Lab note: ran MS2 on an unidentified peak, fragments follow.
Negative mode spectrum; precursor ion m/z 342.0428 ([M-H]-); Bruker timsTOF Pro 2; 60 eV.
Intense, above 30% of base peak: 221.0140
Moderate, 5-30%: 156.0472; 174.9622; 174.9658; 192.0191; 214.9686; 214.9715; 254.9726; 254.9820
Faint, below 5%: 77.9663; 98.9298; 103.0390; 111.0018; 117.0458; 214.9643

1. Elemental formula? C12H14ClN5O3S
2. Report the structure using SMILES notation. CN(C)C(=O)Cn1cnc(NS(=O)(=O)c2ccccc2Cl)n1
